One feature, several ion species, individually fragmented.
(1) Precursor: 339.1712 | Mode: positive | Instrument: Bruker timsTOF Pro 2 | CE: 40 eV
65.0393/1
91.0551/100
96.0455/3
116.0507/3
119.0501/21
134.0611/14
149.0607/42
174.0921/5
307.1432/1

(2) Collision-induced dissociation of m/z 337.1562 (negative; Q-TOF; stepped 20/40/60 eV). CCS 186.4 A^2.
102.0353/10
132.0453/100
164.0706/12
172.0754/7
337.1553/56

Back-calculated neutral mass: 338.1639 from 339.1712 as [M+H]+, 338.1635 from 337.1562 as [M-H]-.
FORMULA	C20H22N2O3
FRAGMENTS	from the [M-H]- precursor, 172.0754 C11H10NO-; 164.0706 C9H10NO2-; 132.0453 C8H6NO-; 102.0353 C7H4N-
SMILES	c1(COC)ccccc1C(=O)NC1CC(=O)N(Cc2ccccc2)C1
